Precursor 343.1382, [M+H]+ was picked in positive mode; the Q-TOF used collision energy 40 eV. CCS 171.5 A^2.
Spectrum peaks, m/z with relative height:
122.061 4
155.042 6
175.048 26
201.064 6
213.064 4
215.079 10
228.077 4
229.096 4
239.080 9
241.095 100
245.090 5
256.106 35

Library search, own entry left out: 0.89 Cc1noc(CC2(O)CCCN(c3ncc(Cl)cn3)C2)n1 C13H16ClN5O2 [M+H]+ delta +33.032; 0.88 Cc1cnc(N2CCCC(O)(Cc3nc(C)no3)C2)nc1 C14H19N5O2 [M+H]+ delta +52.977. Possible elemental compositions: C15H17F3N4O2 (+1.6 ppm), C13H22F3N2O3P (-3.2 ppm), C18H16F2N4O (+5.0 ppm), C11H13F3N10 (+9.5 ppm); 68 CHNOPSFCl formulas within 10 ppm. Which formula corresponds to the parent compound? C15H17F3N4O2. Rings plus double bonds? 8. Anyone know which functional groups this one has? alcohol, pyridine, piperidine, trifluoromethyl. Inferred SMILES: Cc1noc(CC2(O)CCCN(c3cccc(C(F)(F)F)n3)C2)n1.
